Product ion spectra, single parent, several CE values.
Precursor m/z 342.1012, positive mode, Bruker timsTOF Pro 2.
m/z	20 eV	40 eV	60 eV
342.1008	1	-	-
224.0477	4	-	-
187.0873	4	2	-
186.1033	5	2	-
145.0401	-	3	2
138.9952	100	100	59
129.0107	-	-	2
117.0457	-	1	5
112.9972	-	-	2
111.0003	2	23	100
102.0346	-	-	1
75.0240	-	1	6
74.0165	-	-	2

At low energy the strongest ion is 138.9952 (C7H4ClO+), but at high energy 111.0003 (C6H4Cl+) outgrows it.
- Which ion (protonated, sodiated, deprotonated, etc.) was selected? [M+H]+
- Main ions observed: 138.9952 C7H4ClO+, 111.0003 C6H4Cl+
- Formula: C18H16ClN3O2
- Tentative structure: N#Cc1cccc(NC(=O)CCCNC(=O)c2ccc(Cl)cc2)c1
- Substance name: 4-[(4-chlorophenyl)formamido]-N-(3-cyanophenyl)butanamide
